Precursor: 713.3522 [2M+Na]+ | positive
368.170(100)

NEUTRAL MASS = 345.1801
FORMULA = C17H23N5O3
FRAGMENTS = 368.170 C17H23N5NaO3+
RDBE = 9
INSTRUMENT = Bruker timsTOF Pro 2
COLLISION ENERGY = 40 eV
CCS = 256.9
